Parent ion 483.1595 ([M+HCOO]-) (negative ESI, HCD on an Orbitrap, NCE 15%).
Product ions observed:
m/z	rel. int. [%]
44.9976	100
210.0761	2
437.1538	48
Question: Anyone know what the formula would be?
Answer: C24H26N2O4S
Question: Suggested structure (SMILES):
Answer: c1c(C(=O)NCC(c2cccs2)N2CCc3ccccc32)cc(OC)c(OC)c1OC
